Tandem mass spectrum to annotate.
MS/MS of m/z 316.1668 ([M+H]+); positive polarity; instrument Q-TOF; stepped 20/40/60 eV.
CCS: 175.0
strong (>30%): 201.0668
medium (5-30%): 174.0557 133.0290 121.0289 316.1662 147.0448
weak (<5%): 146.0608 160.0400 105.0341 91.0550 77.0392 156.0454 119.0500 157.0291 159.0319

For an [M+H]+ ion, the uncharged species has mass 316.1668 - 1.0073 = 315.1595 Da.
Tolerance 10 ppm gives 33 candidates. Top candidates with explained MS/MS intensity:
C10H21N9OS +1.7 ppm, 95%
C8H23FN7O3P +3.6 ppm, 85%
C17H21N3O3 +3.9 ppm, 100%
C12H22ClN7O +6.6 ppm, 96%
C10H18FN9O2 +8.8 ppm, 86%
On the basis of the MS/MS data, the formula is C17H21N3O3 (+3.9 ppm; 9 rings and double bonds).
Fragment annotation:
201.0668 C11H9N2O2+, loss of C6H13NO
174.0557 C10H8NO2+, loss of C7H14N2O
147.0448 C9H7O2+, loss of C8H15N3O
133.0290 C8H5O2+, loss of C9H17N3O
121.0289 C7H5O2+, loss of C10H17N3O
The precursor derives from 6-methyl-4-{2-[(1-methyl-1H-pyrazol-4-yl)oxy]benzoyl}-1,4-oxazepane (C17H21N3O3), SMILES CC1COCCN(C(=O)c2ccccc2Oc2cnn(C)c2)C1.
